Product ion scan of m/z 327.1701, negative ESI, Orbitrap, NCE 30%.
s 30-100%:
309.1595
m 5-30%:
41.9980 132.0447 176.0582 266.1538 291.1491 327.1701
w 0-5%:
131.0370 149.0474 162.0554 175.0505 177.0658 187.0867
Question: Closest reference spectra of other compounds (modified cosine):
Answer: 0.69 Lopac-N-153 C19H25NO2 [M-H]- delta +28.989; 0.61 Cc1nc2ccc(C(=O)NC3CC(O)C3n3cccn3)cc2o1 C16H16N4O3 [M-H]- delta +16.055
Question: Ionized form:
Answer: [M-H]-
Question: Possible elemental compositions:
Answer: C12H21FN8O2 (+0.7 ppm), C17H23F3N2O (+3.4 ppm), C19H24N2O3 (-4.0 ppm); 19 CHNOPSFCl formulas within 5 ppm
Question: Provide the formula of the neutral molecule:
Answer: C19H24N2O3
Question: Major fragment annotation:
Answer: 309.1595 C19H21N2O2-, 291.1491 C19H19N2O-, 176.0582 C9H8N2O2-, 132.0447 C8H6NO-, 41.9980 CNO-
Question: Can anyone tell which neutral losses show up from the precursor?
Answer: H2O (water) to 309.1595, H4O2 (two waters) to 291.1491
Question: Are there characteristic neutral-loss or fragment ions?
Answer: 41.9980 = cyanate
Question: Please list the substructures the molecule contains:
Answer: amide, phenol, alcohol, secondary amine, benzene ring
Question: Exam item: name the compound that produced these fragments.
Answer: labetalol
Question: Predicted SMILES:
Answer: CC(CCc1ccccc1)NCC(O)c1ccc(O)c(C(N)=O)c1
